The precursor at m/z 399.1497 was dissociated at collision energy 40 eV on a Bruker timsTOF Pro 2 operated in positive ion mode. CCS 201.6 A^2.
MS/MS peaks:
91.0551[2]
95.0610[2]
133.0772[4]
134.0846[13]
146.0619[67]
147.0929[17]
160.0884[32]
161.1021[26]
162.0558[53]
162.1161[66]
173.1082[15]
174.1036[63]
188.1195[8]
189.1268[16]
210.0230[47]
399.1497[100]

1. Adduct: [M+H]+
2. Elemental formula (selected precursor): C20H23N4O3S+
3. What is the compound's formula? C20H22N4O3S
4. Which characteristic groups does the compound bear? lactam; sulfonamide; benzene ring; pyrrolidine; pyrazole
5. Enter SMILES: CN1C(=O)Cc2cc(S(=O)(=O)N3C4C=C(c5ccnn5C)CC3CC4)ccc21
